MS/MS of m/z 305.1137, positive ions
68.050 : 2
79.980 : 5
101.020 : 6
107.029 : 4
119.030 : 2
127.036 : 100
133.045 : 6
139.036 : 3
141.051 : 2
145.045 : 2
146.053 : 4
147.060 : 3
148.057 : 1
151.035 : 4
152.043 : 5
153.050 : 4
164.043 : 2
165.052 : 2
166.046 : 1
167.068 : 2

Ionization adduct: [M+H]+
Theoretical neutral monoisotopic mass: 304.1057
Formulas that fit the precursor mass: C13H18F2N2O2S (+2.4 ppm), C11H23F2O3PS (-3.1 ppm), C13H21O6P (-3.8 ppm), C15H25ClS2 (-7.2 ppm); 50 CHNOPSFCl formulas within 10 ppm
What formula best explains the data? C13H18F2N2O2S
Fragment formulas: 133.045 C9H6F+, 127.036 C7H5F2+, 79.980 H2NO2S+
Give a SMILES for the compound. CCNS(=O)(=O)N1CCCC(c2cc(F)ccc2F)C1
Which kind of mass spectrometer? Bruker timsTOF Pro 2
Which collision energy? 60 eV
Collision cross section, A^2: 166.5
